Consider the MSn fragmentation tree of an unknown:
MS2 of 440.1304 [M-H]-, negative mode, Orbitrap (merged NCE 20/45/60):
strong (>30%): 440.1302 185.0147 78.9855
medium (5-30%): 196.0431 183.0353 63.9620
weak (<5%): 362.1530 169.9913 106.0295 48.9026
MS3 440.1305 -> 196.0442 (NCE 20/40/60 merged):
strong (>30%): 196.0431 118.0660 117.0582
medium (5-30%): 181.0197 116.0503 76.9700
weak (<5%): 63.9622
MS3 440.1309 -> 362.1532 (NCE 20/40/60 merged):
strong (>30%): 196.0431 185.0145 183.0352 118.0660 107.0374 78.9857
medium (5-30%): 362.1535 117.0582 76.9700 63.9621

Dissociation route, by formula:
C19H26N3O5S2- -(C10H16N2O3S)-> C9H10NO2S-
C19H26N3O5S2- -(CH2O2S)-> C18H24N3O3S-
Elemental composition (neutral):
C19H27N3O5S2
Which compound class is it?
Sulfanilides
Annotated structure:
CN(CCOc1ccc(NS(C)(=O)=O)cc1)CCc1ccc(NS(C)(=O)=O)cc1
Any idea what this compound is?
Dofetilide
